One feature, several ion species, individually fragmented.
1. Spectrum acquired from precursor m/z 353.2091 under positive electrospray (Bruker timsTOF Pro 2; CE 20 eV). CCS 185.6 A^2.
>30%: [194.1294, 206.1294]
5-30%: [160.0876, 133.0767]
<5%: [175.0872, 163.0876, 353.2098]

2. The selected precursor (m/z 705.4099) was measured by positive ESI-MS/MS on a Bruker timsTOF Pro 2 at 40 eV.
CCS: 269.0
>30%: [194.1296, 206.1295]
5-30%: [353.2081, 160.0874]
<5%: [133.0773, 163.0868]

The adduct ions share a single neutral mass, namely 352.2018 from 353.2091 as [M+H]+, 352.2013 from 705.4099 as [2M+H]+.
Formula	C19H24N6O
Fragments	from the [M+H]+ precursor, 206.1294 C11H16N3O+; 194.1294 C10H16N3O+; 175.0872 C10H11N2O+; 160.0876 C9H10N3+; 133.0767 C8H9N2+
Smiles	Cc1cc(C)c(C#N)c(NCC2CCC(=O)N(C)C2c2cnn(C)c2)n1
